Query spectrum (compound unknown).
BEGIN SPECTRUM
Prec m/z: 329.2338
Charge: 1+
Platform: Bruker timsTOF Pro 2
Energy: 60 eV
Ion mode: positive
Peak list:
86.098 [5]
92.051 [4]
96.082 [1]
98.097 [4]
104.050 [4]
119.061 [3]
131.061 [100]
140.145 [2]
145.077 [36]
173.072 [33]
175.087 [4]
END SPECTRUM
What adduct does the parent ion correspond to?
[M+H]+
neutral_monoisotopic_mass:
328.2263
Molecular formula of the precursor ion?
C19H29N4O+
Major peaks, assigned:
173.072 C10H9N2O+; 145.077 C9H9N2+; 131.061 C8H7N2+
Which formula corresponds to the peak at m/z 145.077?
C9H9N2+
Which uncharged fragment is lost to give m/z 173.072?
C9H20N2
What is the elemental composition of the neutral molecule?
C19H28N4O
Double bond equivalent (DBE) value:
8
What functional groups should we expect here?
amide; tertiary amine; benzene ring; piperidine; imidazole
Give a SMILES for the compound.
CC(C)N1CCCC(CNC(=O)CCc2nc3ccccc3[nH]2)C1
